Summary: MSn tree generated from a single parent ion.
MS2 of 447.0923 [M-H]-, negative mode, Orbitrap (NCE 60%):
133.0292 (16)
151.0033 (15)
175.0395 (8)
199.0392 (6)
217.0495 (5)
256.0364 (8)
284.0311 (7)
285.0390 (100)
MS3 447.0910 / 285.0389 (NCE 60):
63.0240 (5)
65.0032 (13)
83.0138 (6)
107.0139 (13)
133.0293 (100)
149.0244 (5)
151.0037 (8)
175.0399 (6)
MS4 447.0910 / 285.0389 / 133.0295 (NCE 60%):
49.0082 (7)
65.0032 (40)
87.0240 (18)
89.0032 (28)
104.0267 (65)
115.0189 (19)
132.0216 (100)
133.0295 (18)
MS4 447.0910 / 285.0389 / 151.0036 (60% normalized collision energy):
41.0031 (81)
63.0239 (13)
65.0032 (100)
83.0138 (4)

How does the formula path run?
C21H19O11-, minus C6H10O5 gives C15H9O6-, minus C7H4O4 gives C8H5O2-
1. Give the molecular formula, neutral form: C21H20O11
2. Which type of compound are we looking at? Flavonoids / Flavonoid glycosides
3. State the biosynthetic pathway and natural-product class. Shikimates and Phenylpropanoids / Flavonoids / Flavones
4. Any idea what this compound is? luteolin-4'-o-glucoside
5. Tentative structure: O=c1cc(-c2ccc(OC3OC(CO)C(O)C(O)C3O)c(O)c2)oc2cc(O)cc(O)c12
6. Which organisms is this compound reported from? Punica granatum, Pseudognaphalium affine, Phillyrea latifolia, among others
